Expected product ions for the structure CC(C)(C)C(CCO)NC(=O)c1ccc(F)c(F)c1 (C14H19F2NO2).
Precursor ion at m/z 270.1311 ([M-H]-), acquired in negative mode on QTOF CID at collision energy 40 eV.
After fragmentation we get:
mz = np.array([73.009,93.015,113.021,156.027])
relInt = np.array([5,32,100,4])
assignment = ["","C6H2F-","C6H3F2-","C7H4F2NO-"]
Collision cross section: 161.5
